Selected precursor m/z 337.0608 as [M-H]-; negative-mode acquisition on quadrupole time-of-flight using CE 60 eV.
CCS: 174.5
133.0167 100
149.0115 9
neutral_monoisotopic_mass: 338.0685. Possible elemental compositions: C13H14N4O5S (-1.2 ppm), C13H11FN4O6 (+5.4 ppm), C15H18Cl2F2O2 (+8.5 ppm); 109 CHNOPSFCl formulas within 10 ppm. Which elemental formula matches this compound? C13H14N4O5S. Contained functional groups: sulfonamide, benzene ring. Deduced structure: Cc1noc(Cn2c(=O)oc3cc(S(=O)(=O)N(C)C)ccc32)n1.
